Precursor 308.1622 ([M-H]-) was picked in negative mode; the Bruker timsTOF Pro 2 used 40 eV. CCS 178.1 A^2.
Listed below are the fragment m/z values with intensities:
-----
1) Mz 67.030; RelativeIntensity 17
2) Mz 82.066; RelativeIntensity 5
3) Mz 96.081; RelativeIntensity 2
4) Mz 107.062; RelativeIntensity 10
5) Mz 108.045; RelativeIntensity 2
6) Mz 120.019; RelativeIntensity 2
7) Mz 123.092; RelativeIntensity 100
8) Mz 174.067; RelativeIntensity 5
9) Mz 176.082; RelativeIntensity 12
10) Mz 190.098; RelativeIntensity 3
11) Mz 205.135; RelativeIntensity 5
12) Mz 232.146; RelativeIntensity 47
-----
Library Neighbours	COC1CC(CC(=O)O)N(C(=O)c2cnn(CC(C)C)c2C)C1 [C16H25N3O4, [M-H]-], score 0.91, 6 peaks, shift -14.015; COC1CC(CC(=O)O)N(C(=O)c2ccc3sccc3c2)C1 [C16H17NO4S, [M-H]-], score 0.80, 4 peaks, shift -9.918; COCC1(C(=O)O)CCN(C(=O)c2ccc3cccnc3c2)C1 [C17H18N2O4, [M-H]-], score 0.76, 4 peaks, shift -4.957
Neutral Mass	309.1689
Formula	C15H23N3O4
Precursor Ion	C15H22N3O4-
Groups	carboxylic acid, amide, methoxy, pyrrolidine, pyrazole
Smiles	COC1CC(CC(=O)O)N(C(=O)c2cnn(C(C)(C)C)c2)C1
